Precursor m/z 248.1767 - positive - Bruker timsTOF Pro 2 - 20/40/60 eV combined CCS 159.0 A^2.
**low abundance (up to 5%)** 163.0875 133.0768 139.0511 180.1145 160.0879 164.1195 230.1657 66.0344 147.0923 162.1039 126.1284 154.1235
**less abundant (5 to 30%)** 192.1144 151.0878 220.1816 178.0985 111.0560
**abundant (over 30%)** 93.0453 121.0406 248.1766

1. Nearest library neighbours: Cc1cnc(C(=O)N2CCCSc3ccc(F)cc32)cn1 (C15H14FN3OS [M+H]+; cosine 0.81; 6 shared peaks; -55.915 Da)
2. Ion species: [M+H]+
3. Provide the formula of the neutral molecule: C14H21N3O
4. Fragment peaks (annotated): 220.1816 C13H22N3+; 192.1144 C10H14N3O+; 178.0985 C9H12N3O+; 121.0406 C6H5N2O+; 93.0453 C5H5N2+
5. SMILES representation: Cc1cnc(C(=O)N(CCC(C)C)C2CC2)cn1
